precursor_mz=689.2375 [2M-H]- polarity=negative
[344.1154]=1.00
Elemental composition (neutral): C19H15N5O2. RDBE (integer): 15. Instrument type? Bruker timsTOF Pro 2. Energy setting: 20 eV. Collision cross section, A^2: 253.3.
